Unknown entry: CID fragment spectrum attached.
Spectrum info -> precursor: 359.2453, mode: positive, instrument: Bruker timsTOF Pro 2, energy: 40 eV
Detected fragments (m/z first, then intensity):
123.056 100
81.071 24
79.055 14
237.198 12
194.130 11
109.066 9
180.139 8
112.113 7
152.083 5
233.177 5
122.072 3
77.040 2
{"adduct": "[M+H]+", "precursor_ion": "C20H31N4O2+", "formula": "C20H30N4O2", "smiles": "Cc1nc(C(=O)N2CC(C)CN(C(=O)C3(C4CC4)CC3)CC2C)c(C)[nH]1", "name": "4-{[1,1'-bi(cyclopropane)]-1-carbonyl}-1-(2,5-dimethyl-1H-imidazole-4-carbonyl)-2,6-dimethyl-1,4-diazepane"}
